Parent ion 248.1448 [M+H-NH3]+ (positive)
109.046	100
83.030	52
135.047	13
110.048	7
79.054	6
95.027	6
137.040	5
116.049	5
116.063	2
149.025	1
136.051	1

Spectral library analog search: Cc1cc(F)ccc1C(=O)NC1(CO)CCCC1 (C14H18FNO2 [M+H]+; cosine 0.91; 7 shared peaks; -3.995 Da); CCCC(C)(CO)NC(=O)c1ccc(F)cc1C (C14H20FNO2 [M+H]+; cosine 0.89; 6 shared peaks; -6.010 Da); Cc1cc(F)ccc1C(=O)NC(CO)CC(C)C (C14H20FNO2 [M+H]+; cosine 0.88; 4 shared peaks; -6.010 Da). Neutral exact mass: 264.1638. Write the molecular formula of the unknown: C15H21FN2O. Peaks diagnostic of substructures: 109.046 = fluorobenzyl. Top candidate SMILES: Cc1cc(F)ccc1C(=O)NC(CN)C1CCCC1. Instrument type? Bruker timsTOF Pro 2. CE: 60 eV. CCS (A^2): 155.1.
